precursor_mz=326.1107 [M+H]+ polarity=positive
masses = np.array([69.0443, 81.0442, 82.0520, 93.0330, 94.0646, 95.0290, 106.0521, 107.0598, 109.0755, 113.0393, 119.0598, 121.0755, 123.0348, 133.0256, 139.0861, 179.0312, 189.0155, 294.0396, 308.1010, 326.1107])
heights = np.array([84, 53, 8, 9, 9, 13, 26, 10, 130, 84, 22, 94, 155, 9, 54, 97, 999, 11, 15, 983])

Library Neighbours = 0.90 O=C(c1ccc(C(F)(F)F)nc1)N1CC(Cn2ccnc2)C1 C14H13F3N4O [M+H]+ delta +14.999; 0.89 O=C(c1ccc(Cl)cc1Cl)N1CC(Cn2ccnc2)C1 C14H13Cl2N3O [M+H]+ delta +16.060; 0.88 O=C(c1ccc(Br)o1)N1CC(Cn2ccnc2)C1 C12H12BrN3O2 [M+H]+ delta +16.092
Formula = C15H14F3N3O2
Smiles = O=C(c1cccc(OC(F)(F)F)c1)N1CC(Cn2ccnc2)C1
Name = 1-({1-[3-(trifluoromethoxy)benzoyl]azetidin-3-yl}methyl)-1H-imidazole
Instrument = Orbitrap ID-X
Collision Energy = merged NCE 20/45/60
